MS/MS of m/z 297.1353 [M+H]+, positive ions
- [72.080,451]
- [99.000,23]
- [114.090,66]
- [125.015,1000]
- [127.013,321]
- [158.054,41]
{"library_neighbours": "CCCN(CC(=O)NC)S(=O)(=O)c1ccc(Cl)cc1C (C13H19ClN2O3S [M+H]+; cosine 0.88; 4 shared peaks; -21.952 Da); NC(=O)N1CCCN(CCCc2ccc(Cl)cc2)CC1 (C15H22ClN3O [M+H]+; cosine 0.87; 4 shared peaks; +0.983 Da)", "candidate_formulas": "C13H17FN4O3 (-1.5 ppm), C14H21N2O3P (-3.2 ppm), C15H21ClN2O2 (-3.8 ppm), C13H20N4O2S (-9.0 ppm), C10H21ClN4O4 (+9.8 ppm); 29 CHNOPSFCl formulas within 10 ppm", "formula": "C15H21ClN2O2", "precursor_ion": "C15H22ClN2O2+", "fragments": "125.015 C7H6Cl+; 114.090 C6H12NO+; 72.080 C4H10N+", "smiles": "CC(C)C(NC(C)=O)C(=O)N(C)Cc1cccc(Cl)c1", "instrument": "Bruker timsTOF Pro 2", "collision_energy": "40 eV"}
